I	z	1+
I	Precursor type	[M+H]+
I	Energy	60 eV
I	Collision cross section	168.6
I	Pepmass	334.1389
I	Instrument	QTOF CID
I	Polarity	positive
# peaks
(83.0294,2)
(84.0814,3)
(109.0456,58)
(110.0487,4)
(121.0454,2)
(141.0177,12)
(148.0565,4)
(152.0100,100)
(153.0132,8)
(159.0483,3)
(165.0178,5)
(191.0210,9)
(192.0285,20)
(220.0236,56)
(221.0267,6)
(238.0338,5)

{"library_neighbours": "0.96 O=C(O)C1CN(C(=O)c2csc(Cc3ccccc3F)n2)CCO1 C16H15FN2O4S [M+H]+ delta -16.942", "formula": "C17H20FN3OS", "fragments": "238.0338 C14H8NOS+; 220.0236 C11H7FNOS+; 192.0285 C10H7FNS+; 109.0456 C7H6F+; 84.0814 C5H10N+", "diagnostic_ions": "109.0456 = fluorobenzyl; 84.0814 = tetrahydropyridinium (piperidine type)", "smiles": "CNC1CCN(C(=O)c2csc(Cc3ccccc3F)n2)CC1"}
